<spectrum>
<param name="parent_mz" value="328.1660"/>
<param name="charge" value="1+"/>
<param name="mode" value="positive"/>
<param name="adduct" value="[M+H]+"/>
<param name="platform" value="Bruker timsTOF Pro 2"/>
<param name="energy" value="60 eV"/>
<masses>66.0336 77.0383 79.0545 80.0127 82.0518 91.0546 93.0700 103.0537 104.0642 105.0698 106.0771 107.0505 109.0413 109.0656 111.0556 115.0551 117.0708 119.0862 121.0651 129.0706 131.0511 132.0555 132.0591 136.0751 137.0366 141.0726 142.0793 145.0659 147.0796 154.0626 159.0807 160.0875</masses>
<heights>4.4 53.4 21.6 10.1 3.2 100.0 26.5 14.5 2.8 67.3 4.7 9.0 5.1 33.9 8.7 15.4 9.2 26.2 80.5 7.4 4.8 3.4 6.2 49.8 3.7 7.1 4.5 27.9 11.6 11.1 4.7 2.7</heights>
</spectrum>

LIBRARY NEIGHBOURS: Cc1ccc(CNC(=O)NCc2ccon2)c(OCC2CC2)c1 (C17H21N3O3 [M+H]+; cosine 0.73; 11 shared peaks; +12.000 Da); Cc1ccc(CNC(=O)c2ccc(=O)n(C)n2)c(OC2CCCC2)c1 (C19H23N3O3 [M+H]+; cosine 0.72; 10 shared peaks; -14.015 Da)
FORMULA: C18H21N3O3
DIAGNOSTIC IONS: 91.0546 = benzyl/tropylium; 77.0383 = phenyl
RDBE: 10
SMILES: Cc1ccc(CNC(=O)c2ccc(=O)n(C)n2)c(OCC2CC2)c1
